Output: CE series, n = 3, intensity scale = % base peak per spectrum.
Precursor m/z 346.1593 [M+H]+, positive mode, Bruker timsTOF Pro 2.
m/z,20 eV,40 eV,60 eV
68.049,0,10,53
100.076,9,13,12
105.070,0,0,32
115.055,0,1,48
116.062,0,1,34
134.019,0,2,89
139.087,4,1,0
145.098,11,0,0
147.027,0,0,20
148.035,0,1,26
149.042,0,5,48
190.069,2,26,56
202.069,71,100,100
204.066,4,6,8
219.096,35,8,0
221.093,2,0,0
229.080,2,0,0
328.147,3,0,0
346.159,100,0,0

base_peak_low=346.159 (C18H24N3O2S+); base_peak_high=202.069 (C12H12NS+)
FORMULA: C18H23N3O2S
SMILES: COC1CNC(C(=O)NCCc2nc(-c3ccccc3)c(C)s2)C1
